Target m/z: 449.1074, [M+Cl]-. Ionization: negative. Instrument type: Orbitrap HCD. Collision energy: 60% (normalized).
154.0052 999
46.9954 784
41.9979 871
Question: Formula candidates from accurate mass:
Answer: C19H27ClN2O4S (0.0 ppm), C16H30O8S2 (-0.5 ppm), C11H25F3N4O7S (-3.9 ppm); 95 CHNOPSFCl formulas within 5 ppm
Question: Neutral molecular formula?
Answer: C19H27ClN2O4S
Question: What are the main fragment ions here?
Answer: 46.9954 CH3S-, 41.9979 CNO-
Question: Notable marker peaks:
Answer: 41.9979 = cyanate
Question: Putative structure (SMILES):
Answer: COC(=O)C(CCSC)NC(=O)C(CC(C)C)NC(=O)c1ccc(Cl)cc1
